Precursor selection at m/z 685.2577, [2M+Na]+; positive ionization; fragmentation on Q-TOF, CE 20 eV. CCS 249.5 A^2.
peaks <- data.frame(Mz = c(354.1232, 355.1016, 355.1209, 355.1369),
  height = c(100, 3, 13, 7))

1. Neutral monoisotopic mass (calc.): 331.1354
2. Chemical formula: C17H21N3O2S
